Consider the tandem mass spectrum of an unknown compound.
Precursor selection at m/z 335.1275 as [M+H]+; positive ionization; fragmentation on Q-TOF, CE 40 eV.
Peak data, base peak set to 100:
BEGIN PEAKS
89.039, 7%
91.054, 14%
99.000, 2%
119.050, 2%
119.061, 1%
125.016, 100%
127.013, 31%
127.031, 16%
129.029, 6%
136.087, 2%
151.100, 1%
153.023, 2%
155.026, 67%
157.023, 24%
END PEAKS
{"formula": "C16H19ClN4O2", "groups": "lactam; methoxy; tertiary amine; benzene ring; piperazine; pyrazole; aryl chloride", "name": "4-[(2-chloro-6-methoxyphenyl)methyl]-1-(1-methyl-1H-pyrazol-4-yl)piperazin-2-one", "smiles": "COc1cccc(Cl)c1CN1CCN(c2cnn(C)c2)C(=O)C1"}
